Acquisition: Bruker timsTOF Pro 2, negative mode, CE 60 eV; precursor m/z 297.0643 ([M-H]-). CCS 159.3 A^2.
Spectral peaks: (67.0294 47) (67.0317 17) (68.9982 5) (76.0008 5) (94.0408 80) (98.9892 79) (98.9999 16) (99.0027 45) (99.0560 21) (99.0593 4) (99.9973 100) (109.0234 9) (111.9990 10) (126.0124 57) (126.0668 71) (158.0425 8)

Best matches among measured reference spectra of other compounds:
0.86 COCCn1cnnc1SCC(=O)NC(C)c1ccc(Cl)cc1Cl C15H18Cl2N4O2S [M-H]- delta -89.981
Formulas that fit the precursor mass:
C9H13F3N4O2S (+1.5 ppm), C7H16ClN6O3P (+1.9 ppm), C12H15FN4S2 (-2.1 ppm), C10H12FN6O2P (-9.3 ppm); 52 CHNOPSFCl formulas within 10 ppm
Composition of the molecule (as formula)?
C9H13F3N4O2S
Give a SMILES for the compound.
FC(F)(F)CNC(=O)CSc1nncn1CCOC
